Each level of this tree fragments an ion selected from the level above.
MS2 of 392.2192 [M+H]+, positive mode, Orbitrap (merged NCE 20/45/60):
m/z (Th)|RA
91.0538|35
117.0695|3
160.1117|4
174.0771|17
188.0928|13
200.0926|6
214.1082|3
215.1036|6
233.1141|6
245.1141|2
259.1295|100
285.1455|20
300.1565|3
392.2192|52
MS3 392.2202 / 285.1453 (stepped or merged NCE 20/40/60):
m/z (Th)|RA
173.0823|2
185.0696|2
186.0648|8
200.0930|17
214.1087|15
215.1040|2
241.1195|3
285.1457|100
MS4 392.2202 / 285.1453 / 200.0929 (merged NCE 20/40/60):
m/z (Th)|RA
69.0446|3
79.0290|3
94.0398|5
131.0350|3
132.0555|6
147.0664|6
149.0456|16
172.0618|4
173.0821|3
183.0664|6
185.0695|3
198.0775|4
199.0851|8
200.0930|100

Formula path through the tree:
C21H26N7O+, minus C7H9N gives C14H17N6O+, minus C4H7NO gives C10H10N5+
Formula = C21H25N7O
Name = 2-(4-benzylpiperazin-1-yl)-4-(morpholin-4-yl)pteridine
Smiles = c1ccc(CN2CCN(c3nc(N4CCOCC4)c4nccnc4n3)CC2)cc1
